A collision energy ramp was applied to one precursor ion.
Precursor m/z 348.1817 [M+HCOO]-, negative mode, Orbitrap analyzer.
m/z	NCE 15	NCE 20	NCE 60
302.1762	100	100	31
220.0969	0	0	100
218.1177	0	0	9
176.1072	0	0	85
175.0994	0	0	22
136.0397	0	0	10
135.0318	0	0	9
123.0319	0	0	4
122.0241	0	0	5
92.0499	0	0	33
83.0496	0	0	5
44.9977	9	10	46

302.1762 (C18H24NO3-) is most intense at low collision energy but is overtaken by 220.0969 (C12H14NO3-) at high collision energy.
Q: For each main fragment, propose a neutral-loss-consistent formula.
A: 302.1762 C18H24NO3-; 220.0969 C12H14NO3-; 176.1072 C11H14NO-; 175.0994 C11H13NO-; 136.0397 C7H6NO2-; 92.0499 C6H6N-; 44.9977 CHO2-
Q: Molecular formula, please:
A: C18H25NO3
Q: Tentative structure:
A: O=C(CCCC)Nc1ccc(C(=O)OC2CCCCC2)cc1
Q: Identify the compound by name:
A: cyclohexyl 4-(pentanoylamino)benzoate
